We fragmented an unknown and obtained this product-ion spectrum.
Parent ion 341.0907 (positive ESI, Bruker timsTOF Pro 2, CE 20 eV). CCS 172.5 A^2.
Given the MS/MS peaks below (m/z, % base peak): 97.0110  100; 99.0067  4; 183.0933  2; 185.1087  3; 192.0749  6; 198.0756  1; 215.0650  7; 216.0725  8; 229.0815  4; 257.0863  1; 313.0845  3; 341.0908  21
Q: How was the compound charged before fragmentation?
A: [M+H]+
Q: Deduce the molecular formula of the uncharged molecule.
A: C14H17FN4OS2
Q: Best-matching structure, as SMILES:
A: C(c1cccs1)N1CC(F)CC1CN(C)C(=O)c1cnns1
Q: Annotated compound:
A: N-{[(2S,4S)-4-fluoro-1-[(thiophen-2-yl)methyl]pyrrolidin-2-yl]methyl}-N-methyl-1,2,3-thiadiazole-5-carboxamide
